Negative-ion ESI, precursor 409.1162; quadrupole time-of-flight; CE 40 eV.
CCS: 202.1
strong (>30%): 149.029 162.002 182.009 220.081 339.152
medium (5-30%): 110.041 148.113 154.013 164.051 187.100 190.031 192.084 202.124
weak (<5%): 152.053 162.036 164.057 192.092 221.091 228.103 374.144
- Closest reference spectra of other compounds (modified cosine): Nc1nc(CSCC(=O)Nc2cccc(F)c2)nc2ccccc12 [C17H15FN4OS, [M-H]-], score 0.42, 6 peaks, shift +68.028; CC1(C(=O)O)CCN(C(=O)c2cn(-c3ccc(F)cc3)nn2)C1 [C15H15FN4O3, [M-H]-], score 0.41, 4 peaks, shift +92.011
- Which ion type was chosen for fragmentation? [M+Cl]-
- MolecularFormula: C20H23FN2O2S
- Which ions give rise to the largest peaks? 182.009 C8H5FNOS-; 162.002 C8H4NOS-; 110.041 C6H5FN-
- Enter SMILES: CC(C)(C)c1ccc(NC(=O)CSCC(=O)Nc2ccc(F)cc2)cc1
